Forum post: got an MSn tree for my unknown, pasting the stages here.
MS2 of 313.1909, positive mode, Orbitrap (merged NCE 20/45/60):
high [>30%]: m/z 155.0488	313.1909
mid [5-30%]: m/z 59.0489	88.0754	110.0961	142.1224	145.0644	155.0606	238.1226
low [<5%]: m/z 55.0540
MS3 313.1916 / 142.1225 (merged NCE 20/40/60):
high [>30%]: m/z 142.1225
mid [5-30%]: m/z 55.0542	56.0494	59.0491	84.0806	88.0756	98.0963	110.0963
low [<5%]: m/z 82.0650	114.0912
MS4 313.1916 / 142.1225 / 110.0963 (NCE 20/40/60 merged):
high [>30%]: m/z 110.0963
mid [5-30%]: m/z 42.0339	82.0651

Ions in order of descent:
C19H25N2O2+, minus C11H9NO gives C8H16NO+, minus CH4O gives C7H12N+
1. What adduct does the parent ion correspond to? [M+H]+
2. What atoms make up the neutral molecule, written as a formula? C19H24N2O2
3. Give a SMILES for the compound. COCCN1CCC(NC(=O)c2ccc3ccccc3c2)CC1
